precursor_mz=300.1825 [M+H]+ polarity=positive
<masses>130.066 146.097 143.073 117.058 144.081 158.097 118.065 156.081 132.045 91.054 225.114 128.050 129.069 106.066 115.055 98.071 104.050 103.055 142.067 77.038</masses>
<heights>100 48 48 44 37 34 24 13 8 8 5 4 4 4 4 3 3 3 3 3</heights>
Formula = C16H21N5O
Name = 1-[(5-ethyl-1H-1,2,4-triazol-3-yl)methyl]-2-methyl-1,2,3,4-tetrahydroquinoline-4-carboxamide
Smiles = CCc1nc(CN2c3ccccc3C(C(N)=O)CC2C)n[nH]1
Instrument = Bruker timsTOF Pro 2
Collision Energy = 60 eV
Ccs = 167.2
